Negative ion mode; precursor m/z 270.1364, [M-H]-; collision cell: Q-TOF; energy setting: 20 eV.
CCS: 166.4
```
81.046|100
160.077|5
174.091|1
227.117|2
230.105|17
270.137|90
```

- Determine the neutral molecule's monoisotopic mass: 271.1433
- Which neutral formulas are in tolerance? C14H17N5O (+1.4 ppm), C10H22FNO6 (+2.1 ppm), C14H25NS2 (+3.1 ppm), C11H23F2NO2S (+7.1 ppm); 14 CHNOPSFCl formulas within 10 ppm
- what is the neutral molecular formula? C14H17N5O
- Can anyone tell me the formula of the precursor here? C14H16N5O-
- Structure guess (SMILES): O=C(NC(C)c1nnnn1C1CC1)c1ccc(C)cc1
- Compound: N-[1-(1-cyclopropyl-1H-1,2,3,4-tetrazol-5-yl)ethyl]-4-methylbenzamide
